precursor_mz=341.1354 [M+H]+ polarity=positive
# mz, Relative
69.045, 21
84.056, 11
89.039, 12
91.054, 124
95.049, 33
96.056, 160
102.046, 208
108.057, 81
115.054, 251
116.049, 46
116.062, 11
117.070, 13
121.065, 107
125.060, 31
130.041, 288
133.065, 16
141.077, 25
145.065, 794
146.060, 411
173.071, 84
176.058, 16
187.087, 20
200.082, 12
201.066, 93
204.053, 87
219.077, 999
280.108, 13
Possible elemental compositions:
C8H17F5N6O3 (-0.3 ppm), C16H16N6O3 (-0.8 ppm), C15H24Cl2F2N2 (-1.0 ppm), C12H20F3N4O2P (+1.5 ppm), C11H19F3N6OS (-3.5 ppm); 35 CHNOPSFCl formulas within 5 ppm
So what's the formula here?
C16H16N6O3
Propose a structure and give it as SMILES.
c1(-c2cccc(OC)c2)cc(C(=O)Nc2cnn(CC(N)=O)c2)[nH]n1
Instrument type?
Orbitrap ID-X
Energy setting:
60% (normalized)
